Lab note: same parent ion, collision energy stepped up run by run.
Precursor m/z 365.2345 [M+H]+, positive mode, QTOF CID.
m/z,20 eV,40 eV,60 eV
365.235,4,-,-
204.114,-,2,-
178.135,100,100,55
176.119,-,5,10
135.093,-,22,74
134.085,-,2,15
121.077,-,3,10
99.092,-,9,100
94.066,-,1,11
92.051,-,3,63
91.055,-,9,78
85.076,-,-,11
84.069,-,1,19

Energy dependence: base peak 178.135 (C10H16N3+) at low CE -> 99.092 (C5H11N2+) at high CE.
1. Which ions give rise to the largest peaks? 178.135 C10H16N3+, 176.119 C10H14N3+, 135.093 C8H11N2+, 134.085 C8H10N2+, 121.077 C7H9N2+, 99.092 C5H11N2+, 94.066 C6H8N+, 92.051 C6H6N+
2. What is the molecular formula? C22H28N4O
3. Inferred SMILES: O=C(NC(Cc1ccccc1)C1CC1)N1CCN(Cc2ccccn2)CC1
